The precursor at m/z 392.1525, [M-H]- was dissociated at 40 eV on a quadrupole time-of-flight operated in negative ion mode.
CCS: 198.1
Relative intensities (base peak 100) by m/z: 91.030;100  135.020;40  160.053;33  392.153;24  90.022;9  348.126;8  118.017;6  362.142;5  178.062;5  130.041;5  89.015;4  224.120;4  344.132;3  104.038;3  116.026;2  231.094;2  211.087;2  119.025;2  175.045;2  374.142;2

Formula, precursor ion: C21H19FN5O2-
Fragment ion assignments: 362.142 C20H17FN5O-, 348.126 C19H15FN5O-, 91.030 C5H3N2-
Formula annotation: C21H20FN5O2
Degree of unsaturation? 14
What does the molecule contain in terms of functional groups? amide; nitrile; benzene ring; morpholine; pyrazole; aryl fluoride
SMILES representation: N#Cc1ccc(C(=O)N2CCOCC2c2c(C)nn(-c3ccccc3F)c2C)[nH]1
